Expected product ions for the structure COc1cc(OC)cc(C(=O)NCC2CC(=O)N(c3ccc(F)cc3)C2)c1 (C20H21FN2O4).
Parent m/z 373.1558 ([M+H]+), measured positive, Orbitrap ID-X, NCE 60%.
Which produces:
77.0382/2.4 = C6H5+ | 79.0538/6.5 = C6H7+ | 94.0409/4.0 = C6H6O+ | 95.0487/11.1 = C6H7O+ | 105.0443/4.9 | 109.0644/7.5 = C7H9O+ | 122.0358/54.4 = C7H6O2+ | 125.0593/17.9 = C7H9O2+ | 135.0549/7.0 | 137.0594/6.6 = C8H9O2+ | 155.0698/100.0 | 165.0543/70.0 = C9H9O3+
